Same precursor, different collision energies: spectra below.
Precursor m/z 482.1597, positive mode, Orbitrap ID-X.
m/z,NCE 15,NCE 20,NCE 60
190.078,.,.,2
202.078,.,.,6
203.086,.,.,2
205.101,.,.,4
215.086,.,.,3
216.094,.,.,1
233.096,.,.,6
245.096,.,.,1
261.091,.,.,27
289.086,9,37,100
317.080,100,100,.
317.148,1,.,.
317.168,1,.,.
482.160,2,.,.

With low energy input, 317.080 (C20H13O4+) is the prominent product ion; with high energy input, 289.086 (C19H13O3+) is.
1. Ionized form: [M+H]+
2. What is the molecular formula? C29H23NO6
3. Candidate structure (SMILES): Cc1c(CC(=O)NC(Cc2ccccc2)C(=O)O)c(=O)oc2cc3occ(-c4ccccc4)c3cc12
4. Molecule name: EiM07-29223
